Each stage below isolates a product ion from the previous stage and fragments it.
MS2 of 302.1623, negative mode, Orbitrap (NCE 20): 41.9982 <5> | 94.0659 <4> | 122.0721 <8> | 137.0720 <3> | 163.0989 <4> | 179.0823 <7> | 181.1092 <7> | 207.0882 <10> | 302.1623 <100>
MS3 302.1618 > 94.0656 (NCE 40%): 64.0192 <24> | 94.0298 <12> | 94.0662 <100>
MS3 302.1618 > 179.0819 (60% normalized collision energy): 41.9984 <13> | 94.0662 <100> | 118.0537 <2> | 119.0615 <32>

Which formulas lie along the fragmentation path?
C15H20N5O2- -(C9H12N4O2)-> C6H8N-
C15H20N5O2- -(C6H9N3)-> C9H11N2O2-
Q: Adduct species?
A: [M-H]-
Q: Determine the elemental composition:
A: C15H21N5O2
Q: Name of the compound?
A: 3,5-dimethyl-N-{[(2R,5S)-5-(3-methyl-1H-1,2,4-triazol-5-yl)oxolan-2-yl]methyl}-1H-pyrrole-2-carboxamide
Q: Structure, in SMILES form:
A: Cc1cc(C)c(C(=O)NCC2CCC(c3n[nH]c(C)n3)O2)[nH]1
